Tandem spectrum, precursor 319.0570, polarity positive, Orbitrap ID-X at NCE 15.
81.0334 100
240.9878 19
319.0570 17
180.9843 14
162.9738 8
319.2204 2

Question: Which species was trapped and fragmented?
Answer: [M+H]+
Question: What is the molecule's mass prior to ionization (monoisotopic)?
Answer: 318.0497
Question: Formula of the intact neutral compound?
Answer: C15H14N2O2S2
Question: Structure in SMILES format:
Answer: CSc1nc2sc3c(c2c(=O)n1Cc1ccco1)CCC3
